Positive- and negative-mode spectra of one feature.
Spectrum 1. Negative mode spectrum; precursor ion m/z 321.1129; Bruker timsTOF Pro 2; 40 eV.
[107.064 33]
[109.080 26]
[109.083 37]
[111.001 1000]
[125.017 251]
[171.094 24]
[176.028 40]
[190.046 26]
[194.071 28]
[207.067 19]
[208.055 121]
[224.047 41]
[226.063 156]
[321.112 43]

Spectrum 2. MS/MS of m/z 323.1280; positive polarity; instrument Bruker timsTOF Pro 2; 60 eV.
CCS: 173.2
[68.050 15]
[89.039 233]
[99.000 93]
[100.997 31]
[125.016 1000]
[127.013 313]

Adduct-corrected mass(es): 322.1202 from 321.1129 as [M-H]-, 322.1207 from 323.1280 as [M+H]+.
{"formula": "C15H19ClN4O2", "fragments": "from the [M-H]- precursor, 208.055 C11H11ClNO-; 125.017 C7H6Cl-; 111.001 C6H4Cl-", "smiles": "Cn1cc(CN(CCCC(=O)O)Cc2ccc(Cl)cc2)nn1"}
